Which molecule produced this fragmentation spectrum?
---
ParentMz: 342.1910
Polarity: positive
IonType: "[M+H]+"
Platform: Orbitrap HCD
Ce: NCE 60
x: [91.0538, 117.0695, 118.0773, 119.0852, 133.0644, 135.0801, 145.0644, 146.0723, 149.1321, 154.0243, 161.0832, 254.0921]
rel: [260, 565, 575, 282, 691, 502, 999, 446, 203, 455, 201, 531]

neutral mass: 341.1852
precursor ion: C18H24N5O2+
fragments: 254.0921 C14H12N3O2+; 145.0644 C10H9O+; 133.0644 C9H9O+; 118.0773 C9H10+; 117.0695 C9H9+
diagnostic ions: 91.0538 = benzyl/tropylium
formula: C18H23N5O2
rdbe: 10
groups: amide, secondary amine, benzene ring, pyrazole
smiles: CNCc1c(C)cc(C(=O)Nc2cn[nH]c2C(=O)NC2CC2)cc1C
